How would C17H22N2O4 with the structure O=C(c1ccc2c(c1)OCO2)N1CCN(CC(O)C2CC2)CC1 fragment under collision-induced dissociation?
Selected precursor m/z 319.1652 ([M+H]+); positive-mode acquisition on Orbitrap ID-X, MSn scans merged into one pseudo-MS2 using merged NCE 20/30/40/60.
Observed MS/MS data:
strong (>30%): 149.023 [C8H5O3+] 65.038 [C5H5+]
medium (5-30%): 301.154 [C17H21N2O3+] 121.028 [C7H5O2+] 319.165 [C17H23N2O4+] 153.138 [C9H17N2+]
weak (<5%): 109.028 [C6H5O2+] 139.039
